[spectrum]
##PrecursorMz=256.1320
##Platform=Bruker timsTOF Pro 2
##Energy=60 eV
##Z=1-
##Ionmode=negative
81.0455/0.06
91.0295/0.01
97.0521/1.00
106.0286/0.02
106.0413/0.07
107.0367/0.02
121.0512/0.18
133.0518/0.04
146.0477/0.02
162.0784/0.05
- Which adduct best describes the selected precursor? [M-H]-
- Monoisotopic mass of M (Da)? 257.1389
- Annotation, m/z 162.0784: C7H8N5-
- To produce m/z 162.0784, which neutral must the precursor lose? C5H6N2
- Elemental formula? C12H15N7
- Which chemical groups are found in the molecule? aniline nitrogen; pyrazole; pyrimidine
- Any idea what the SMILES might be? Cc1cc(NCCc2cc[nH]n2)n2nc(C)nc2n1
